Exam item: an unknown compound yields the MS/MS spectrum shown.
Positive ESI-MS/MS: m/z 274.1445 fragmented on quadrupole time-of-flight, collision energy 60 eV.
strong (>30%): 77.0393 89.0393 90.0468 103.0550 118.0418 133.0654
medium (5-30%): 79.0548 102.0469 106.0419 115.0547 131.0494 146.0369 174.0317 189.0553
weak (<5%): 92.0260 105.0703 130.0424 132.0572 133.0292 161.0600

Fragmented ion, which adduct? [M+H]+. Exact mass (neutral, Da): 273.1365. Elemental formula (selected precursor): C16H20NO3+. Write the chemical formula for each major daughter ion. 133.0654 C9H9O+, 118.0418 C8H6O+, 103.0550 C8H7+. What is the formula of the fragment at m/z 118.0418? C8H6O+. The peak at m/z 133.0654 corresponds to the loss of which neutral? C7H11NO2. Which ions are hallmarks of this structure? 77.0393 = phenyl. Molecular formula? C16H19NO3. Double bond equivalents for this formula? 8. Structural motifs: amide; methoxy; benzene ring; furan. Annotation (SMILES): CCC1CN(C(=O)c2oc3c(OC)cccc3c2C)C1.
